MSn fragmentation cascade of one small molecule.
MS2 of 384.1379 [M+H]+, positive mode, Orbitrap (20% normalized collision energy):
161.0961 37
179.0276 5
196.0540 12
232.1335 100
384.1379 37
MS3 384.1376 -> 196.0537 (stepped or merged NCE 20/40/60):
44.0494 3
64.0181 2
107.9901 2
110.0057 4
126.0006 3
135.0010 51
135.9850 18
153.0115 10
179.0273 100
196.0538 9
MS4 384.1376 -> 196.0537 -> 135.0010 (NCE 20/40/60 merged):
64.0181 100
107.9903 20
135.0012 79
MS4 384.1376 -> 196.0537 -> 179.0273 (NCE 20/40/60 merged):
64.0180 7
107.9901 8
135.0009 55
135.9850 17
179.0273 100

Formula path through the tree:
C20H22N3O3S+ -(C12H12O2)-> C8H10N3OS+ -(C2H7NO)-> C6H3N2S+
C20H22N3O3S+ -(C12H12O2)-> C8H10N3OS+ -(H3N)-> C8H7N2OS+
{"formula": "C20H21N3O3S", "smiles": "O=C(NCCn1cnc2ccsc2c1=O)C1(c2ccccc2)CCOCC1"}
